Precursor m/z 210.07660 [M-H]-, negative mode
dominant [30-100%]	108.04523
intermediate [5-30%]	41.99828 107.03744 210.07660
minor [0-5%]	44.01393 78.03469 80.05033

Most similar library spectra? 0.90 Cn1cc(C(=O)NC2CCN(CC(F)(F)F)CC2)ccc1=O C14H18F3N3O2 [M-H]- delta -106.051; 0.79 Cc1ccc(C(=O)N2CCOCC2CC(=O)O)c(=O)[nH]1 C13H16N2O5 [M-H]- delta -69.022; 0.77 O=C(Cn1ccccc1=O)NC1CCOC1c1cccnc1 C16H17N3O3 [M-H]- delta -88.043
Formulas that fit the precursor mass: C5H14ClN5O2 (+1.3 ppm), C10H13NO4 (-2.8 ppm), C11H14FNS (+3.7 ppm); 4 CHNOPSFCl formulas within 5 ppm
Neutral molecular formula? C10H13NO4
Which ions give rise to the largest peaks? 108.04523 C6H6NO-; 107.03744 C6H5NO-; 41.99828 CNO-
Functional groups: carboxylic acid; alcohol; pyridine
Best-matching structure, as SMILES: Cc1cccc(=O)n1CC(C)(O)C(=O)O
Which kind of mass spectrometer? Orbitrap ID-X, MSn scans merged into one pseudo-MS2
Which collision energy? merged NCE 20/30/40/60
